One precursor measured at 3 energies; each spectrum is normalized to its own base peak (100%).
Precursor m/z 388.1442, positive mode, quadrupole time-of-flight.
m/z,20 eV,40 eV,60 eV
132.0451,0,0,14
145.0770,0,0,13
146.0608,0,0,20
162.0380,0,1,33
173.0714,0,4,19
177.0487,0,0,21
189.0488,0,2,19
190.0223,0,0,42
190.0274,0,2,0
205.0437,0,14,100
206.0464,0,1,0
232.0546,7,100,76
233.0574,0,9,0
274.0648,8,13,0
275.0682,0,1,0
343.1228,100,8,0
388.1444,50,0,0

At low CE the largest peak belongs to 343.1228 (C17H19N4O2S+); by high CE, 205.0437 (C10H9N2OS+) is largest.
1. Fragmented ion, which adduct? [M+H]+
2. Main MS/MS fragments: 343.1228 C17H19N4O2S+; 274.0648 C13H12N3O2S+; 232.0546 C11H10N3OS+; 205.0437 C10H9N2OS+; 189.0488 C10H9N2S+; 177.0487 C9H9N2S+; 173.0714 C10H9N2O+; 146.0608 C9H8NO+
3. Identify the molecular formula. C18H21N5O3S
4. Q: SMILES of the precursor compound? CC(=O)Nc1nc(C(=O)Nc2cccc(CN3CCCC3C(N)=O)c2)cs1
